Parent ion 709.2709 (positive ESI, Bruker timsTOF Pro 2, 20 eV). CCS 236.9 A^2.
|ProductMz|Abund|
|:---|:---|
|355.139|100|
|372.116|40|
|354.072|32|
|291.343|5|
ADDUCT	[2M+H]+
FORMULA	C16H17F3N4O2
